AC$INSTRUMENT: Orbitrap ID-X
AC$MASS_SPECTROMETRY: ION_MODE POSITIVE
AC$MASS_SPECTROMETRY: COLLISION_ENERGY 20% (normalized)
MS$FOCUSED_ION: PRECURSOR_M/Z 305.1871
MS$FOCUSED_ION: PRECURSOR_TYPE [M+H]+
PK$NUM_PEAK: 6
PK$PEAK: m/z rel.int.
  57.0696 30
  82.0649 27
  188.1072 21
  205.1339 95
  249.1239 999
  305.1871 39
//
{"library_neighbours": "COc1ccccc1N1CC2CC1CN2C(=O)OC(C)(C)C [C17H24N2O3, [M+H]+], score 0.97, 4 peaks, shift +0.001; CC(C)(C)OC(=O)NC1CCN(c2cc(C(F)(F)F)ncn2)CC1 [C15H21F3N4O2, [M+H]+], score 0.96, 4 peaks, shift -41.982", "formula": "C17H24N2O3", "neutral_losses": "C4H8 (butene) to 249.1239; C5H8O2 (a Boc group, as isobutene + CO2) to 205.1339", "diagnostic_ions": "57.0696 = butyl cation", "rdbe": "7", "smiles": "COc1cccc(N2CC3CC2CN3C(=O)OC(C)(C)C)c1"}
